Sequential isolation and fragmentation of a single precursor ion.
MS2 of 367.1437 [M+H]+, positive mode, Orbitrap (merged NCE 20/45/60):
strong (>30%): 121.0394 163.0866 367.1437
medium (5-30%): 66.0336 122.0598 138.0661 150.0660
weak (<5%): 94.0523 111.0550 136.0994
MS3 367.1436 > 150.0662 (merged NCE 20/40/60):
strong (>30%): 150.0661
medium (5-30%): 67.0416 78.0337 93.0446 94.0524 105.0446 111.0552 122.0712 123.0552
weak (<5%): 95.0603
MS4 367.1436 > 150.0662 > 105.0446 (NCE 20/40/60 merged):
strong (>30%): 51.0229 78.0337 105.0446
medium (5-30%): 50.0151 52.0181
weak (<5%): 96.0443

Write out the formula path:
C16H23N4O4S+ -(C9H15NO3S)-> C7H8N3O+ -(CH3NO)-> C6H5N2+
Give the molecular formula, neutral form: C16H22N4O4S
Report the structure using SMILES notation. CC(C)Nc1ccc(C(=O)N2CC3(C2)C(C(N)=O)CCS3(=O)=O)cn1
